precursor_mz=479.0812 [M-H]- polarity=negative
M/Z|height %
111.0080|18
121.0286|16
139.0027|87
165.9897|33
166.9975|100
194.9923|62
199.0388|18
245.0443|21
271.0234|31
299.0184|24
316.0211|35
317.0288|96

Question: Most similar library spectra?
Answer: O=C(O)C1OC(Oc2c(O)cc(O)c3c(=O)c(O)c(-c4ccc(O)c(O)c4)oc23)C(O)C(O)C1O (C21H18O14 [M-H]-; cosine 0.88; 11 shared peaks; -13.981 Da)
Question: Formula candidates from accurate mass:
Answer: C11H21ClF4N4O10 (+0.5 ppm), C15H22Cl2F4N6OS (-0.9 ppm), C13H20F4N6O5S2 (+2.5 ppm), C19H22F2O10S (-3.5 ppm), C21H20O13 (-4.0 ppm); 244 CHNOPSFCl formulas within 5 ppm
Question: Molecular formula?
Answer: C21H20O13
Question: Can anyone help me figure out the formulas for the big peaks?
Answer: 317.0288 C15H9O8-; 316.0211 C15H8O8-; 299.0184 C15H7O7-; 271.0234 C14H7O6-; 111.0080 C5H3O3-
Question: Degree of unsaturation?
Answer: 12
Question: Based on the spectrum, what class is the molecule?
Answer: Phenylpropanoids and polyketides / Flavonoids
Question: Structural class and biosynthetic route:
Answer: Shikimates and Phenylpropanoids > Flavonoids
Question: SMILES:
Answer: O=c1c(O)c(-c2ccc(O)c(O)c2)oc2c(OC3OC(CO)C(O)C(O)C3O)c(O)cc(O)c12
Question: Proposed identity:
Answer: Gossypin
Question: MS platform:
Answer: Orbitrap ID-X
Question: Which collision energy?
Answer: 60% (normalized)
